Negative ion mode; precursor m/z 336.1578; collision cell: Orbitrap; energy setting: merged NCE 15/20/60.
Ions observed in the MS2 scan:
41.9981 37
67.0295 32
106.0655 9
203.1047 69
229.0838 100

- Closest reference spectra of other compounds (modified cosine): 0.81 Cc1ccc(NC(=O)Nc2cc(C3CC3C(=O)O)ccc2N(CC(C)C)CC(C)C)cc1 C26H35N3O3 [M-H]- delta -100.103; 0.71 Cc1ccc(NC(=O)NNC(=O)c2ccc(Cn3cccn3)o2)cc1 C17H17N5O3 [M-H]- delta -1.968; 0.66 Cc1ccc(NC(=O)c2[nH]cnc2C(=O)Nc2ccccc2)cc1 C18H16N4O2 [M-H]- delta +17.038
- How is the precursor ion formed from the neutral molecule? [M-H]-
- Formula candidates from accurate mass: C17H19N7O (-0.1 ppm), C9H20F5N7O (+0.4 ppm), C19H22F3NO (-0.8 ppm), C16H23F4NO2 (-4.2 ppm), C14H25F2N3O2S (+4.5 ppm); 19 CHNOPSFCl formulas within 5 ppm
- Neutral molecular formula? C17H19N7O
- Composition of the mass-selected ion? C17H18N7O-
- Which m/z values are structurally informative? 41.9981 = cyanate
- Proposed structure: N(CCNC(=O)Nc1ccc(C)cc1)c1ccc(-n2cccn2)nn1
